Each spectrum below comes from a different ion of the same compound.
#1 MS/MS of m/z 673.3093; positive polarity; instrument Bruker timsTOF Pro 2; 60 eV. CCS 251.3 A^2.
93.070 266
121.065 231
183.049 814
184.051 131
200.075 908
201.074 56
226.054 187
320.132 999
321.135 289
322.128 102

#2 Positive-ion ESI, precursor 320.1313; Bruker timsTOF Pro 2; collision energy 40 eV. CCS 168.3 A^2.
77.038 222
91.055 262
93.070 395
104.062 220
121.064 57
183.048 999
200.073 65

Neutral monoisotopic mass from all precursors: 336.1510 from 673.3093 as [2M+H]+, 336.1506 from 320.1313 as [M+H-NH3]+.
Question: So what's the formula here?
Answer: C17H24N2O3S
Question: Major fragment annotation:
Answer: from the [M+H-NH3]+ precursor, 183.048 C9H11O2S+; 104.062 C8H8+; 93.070 C7H9+; 91.055 C7H7+; 77.038 C6H5+
Question: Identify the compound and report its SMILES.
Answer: CS(=O)(=O)c1ccccc1CCNC(=O)C1CC2CC(N)C2C1
